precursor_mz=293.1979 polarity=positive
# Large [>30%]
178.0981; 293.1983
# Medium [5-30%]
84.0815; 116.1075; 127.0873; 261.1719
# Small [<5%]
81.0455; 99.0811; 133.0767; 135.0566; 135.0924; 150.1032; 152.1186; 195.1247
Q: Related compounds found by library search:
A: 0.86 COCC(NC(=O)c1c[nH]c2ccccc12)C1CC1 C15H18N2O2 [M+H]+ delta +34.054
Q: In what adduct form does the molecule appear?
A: [M+H]+
Q: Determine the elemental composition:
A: C15H24N4O2
Q: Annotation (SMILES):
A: COCC(NC(=O)N1CCCCC1c1cn[nH]c1)C1CC1
Q: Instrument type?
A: Bruker timsTOF Pro 2
Q: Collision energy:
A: 20 eV
Q: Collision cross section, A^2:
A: 167.7
